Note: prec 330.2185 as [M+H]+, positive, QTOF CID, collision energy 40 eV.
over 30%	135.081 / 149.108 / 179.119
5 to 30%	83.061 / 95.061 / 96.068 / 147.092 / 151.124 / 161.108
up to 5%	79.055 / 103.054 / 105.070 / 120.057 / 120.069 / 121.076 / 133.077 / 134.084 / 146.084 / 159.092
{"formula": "C19H27N3O2", "groups": "methoxy; secondary amine; benzene ring; imidazole", "smiles": "COc1cc(CNC(c2nccn2C)C2CCOCC2)ccc1C"}
